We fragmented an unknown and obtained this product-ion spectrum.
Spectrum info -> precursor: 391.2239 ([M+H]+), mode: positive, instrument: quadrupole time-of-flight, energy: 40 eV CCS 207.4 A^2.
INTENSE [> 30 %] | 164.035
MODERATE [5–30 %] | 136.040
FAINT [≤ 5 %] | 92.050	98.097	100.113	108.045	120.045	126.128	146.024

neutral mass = 390.2155
precursor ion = C21H31N2O5+
fragments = 164.035 C8H6NO3+; 146.024 C8H4NO2+; 136.040 C7H6NO2+; 120.045 C7H6NO+; 98.097 C6H12N+
formula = C21H30N2O5
rdbe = 8
groups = ester, amide, carbamate, benzene ring, piperidine
smiles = CC1CCN(C(=O)C(C)OC(=O)c2cccc(NC(=O)OC(C)(C)C)c2)CC1
